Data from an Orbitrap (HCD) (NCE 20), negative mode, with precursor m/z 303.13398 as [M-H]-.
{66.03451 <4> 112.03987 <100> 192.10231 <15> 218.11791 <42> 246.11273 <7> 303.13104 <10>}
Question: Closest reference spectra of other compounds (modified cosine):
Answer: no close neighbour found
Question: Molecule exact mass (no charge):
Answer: 304.1423
Question: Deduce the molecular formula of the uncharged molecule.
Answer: C16H20N2O4
Question: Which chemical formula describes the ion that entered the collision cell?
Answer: C16H19N2O4-
Question: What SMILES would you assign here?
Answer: CCCCOc1ccc(NC(=O)N2CC3CC2C(=O)O3)cc1
